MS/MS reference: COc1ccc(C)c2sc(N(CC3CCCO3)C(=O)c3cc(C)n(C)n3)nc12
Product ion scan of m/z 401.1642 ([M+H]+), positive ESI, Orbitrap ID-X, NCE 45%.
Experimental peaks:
| m/z | rel. int. | ion |
|---|---|---|
| 67.054 | 2 | C5H7+ |
| 85.064 | 5 | C5H9O+ |
| 123.055 | 55 | C6H7N2O+ |
| 141.065 | 100 |  |
| 233.074 | 3 | C12H13N2OS+ |
| 261.105 | 6 | C14H17N2OS+ |
